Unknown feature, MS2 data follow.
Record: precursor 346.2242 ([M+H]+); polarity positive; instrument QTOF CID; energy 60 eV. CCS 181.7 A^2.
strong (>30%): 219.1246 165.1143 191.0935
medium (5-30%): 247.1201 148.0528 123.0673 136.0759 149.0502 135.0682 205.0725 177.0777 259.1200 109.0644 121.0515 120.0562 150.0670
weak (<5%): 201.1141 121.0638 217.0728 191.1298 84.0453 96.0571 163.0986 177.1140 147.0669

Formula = C18H27N5O2
Name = 5-oxo-1-(pentan-3-yl)-N-[4-(pyrrolidin-1-yl)pyrimidin-5-yl]pyrrolidine-3-carboxamide
Smiles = CCC(CC)N1CC(C(=O)Nc2cncnc2N2CCCC2)CC1=O
